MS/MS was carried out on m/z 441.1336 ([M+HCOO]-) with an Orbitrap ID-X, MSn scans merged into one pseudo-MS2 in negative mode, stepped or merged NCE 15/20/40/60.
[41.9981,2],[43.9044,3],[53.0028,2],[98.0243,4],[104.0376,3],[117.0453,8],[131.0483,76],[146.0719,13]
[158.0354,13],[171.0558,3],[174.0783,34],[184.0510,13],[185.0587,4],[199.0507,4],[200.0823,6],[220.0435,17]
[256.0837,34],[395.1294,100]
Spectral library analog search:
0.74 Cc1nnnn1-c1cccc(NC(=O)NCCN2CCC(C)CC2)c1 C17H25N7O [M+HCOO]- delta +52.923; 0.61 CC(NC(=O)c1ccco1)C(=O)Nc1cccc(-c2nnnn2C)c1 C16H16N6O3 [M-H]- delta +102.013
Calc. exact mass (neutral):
396.1368
What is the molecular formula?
C19H20N6O2S
Neutral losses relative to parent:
CH2O2 (formic acid from the adduct) to 395.1294
Annotation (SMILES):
Cn1nnnc1-c1cccc(NC(=O)CCC(=O)N2CCc3sccc3C2)c1
